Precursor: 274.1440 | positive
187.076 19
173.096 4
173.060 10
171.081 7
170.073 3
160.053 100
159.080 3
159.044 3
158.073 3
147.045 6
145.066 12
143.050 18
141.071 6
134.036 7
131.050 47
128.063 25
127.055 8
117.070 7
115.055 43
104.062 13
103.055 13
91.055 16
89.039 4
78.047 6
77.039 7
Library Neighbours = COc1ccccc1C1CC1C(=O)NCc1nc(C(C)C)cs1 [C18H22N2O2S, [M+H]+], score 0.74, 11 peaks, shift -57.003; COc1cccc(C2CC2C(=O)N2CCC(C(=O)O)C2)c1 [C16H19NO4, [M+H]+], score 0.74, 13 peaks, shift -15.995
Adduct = [M+H]+
Neutral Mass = 273.1365
Candidate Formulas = C8H21ClFN5O2 (-0.2 ppm), C16H19NO3 (+0.8 ppm), C10H21F2NO5 (-7.5 ppm); 14 CHNOPSFCl formulas within 10 ppm
Formula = C16H19NO3
Fragments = 160.053 C10H8O2+, 131.050 C9H7O+, 115.055 C9H7+
Smiles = CN(C)C(=O)COc1ccc2oc3c(c2c1)CCCC3
Instrument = Bruker timsTOF Pro 2
Collision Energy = 60 eV
Ccs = 171.4
